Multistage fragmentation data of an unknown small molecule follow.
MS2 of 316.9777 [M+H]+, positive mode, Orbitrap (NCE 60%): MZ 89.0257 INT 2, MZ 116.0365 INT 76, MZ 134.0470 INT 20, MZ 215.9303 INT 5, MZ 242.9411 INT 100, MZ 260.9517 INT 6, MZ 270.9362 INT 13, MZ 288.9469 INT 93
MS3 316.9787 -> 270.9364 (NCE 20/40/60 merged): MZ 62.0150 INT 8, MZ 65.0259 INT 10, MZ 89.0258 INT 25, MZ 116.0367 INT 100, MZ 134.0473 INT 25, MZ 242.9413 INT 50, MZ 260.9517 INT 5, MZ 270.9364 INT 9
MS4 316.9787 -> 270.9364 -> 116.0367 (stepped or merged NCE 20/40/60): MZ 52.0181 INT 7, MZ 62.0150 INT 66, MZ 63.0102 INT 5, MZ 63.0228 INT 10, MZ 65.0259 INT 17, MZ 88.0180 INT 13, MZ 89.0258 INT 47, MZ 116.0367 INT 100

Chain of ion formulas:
C10H10IN2O2+ -(C2H6O)-> C8H4IN2O+ -(CIO)-> C7H4N2+
1. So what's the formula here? C10H9IN2O2
2. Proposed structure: n12cccc(C(=O)OCC)c1ncc2I
3. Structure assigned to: ethyl 3-iodoimidazo[1,2-a]pyridine-8-carboxylate
